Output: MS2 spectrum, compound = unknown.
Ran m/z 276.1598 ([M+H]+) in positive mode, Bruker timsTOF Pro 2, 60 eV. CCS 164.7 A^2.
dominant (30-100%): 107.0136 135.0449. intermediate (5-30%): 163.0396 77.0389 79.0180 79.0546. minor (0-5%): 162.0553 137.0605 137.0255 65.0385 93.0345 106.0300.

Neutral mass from [M+H]+: 276.1598 - 1.0073 = 275.1525 Da.
Note: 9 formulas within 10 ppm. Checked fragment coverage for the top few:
C9H21N7OS -1.1 ppm, 47%
C16H21NO3 +1.4 ppm, 100%
C11H22ClN5O +4.5 ppm, 85%
C10H22N5O2P +5.1 ppm, 30%
C9H18FN7O2 +7.0 ppm, 28%
C16H21NO3 accounts for the largest share of fragment intensity and is selected (+1.4 ppm, RDBE 7).
Peak-by-peak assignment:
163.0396 C9H7O3+, loss of C7H15N
135.0449 C8H7O2+, loss of C8H15NO
107.0136 C6H3O2+, loss of C10H19NO
79.0180 C5H3O+, loss of C11H19NO2
77.0389 C6H5+, loss of C10H17NO3; phenyl
These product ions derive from O1CCOc2ccc(C(=O)N(CCC)CC3CC3)cc21, molecular formula C16H21NO3.
